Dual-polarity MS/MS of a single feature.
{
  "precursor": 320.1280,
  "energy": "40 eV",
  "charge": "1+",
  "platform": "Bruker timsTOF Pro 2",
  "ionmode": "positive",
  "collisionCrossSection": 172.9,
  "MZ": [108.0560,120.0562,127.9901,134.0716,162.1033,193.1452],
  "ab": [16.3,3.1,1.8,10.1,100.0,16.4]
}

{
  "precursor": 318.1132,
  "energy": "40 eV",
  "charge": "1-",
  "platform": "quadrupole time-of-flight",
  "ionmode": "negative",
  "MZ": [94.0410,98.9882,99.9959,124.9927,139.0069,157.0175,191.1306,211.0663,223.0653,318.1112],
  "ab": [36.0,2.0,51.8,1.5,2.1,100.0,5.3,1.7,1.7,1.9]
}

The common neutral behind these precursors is 319.1207 from 320.1280 as [M+H]+; 319.1205 from 318.1132 as [M-H]-.
1. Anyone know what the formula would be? C15H18ClN5O
2. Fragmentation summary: from the [M-H]- precursor, 191.1306 C10H15N4-, 157.0175 C6H6ClN2O-, 99.9959 C4H3ClN-, 94.0410 C4H4N3-
3. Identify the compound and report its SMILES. CN(C(=O)c1cc(Cl)c[nH]1)C1CCCN(c2cccnn2)C1
